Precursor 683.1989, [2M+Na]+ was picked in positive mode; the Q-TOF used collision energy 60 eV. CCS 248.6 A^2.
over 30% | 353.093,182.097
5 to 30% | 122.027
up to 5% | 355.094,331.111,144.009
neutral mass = 330.1038
formula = C17H18N2O3S
fragments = 353.093 C17H18N2NaO3S+; 144.009 C3H7NNaO2S+; 122.027 C3H8NO2S+
groups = amide; sulfonamide; benzene ring
smiles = CC(NS(C)(=O)=O)C(=O)Nc1ccc2c(c1)Cc1ccccc1-2
